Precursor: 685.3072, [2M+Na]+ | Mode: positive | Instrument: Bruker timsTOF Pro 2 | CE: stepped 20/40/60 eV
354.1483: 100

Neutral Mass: 331.1584
Formula: C19H22FNO3
